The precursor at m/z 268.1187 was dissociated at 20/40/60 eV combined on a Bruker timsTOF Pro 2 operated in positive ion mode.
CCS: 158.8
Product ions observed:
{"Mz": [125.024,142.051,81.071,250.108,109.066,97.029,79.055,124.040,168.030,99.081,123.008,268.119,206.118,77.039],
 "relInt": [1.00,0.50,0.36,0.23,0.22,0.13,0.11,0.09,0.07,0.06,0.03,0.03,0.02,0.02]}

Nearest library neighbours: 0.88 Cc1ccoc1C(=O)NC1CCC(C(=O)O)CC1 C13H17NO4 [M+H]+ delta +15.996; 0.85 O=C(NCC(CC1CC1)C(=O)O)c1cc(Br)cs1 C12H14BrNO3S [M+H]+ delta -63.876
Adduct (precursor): [M+H]+
Possible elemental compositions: C14H13N5O (-2.2 ppm), C13H17NO5 (+2.8 ppm), C8H18ClN5O3 (+6.0 ppm), C13H18ClN3O (-9.0 ppm), C10H21NO5S (-9.8 ppm); 15 CHNOPSFCl formulas within 10 ppm
Which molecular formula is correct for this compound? C13H17NO5
Exercise: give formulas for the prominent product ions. 250.108 C13H16NO4+, 142.051 C6H8NO3+, 125.024 C6H5O3+, 109.066 C7H9O+, 81.071 C6H9+
Can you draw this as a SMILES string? c1(CNC(=O)C2(O)CCCCC2)ccoc1C(=O)O
Name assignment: 3-{[(1-hydroxycyclohexyl)formamido]methyl}furan-2-carboxylic acid
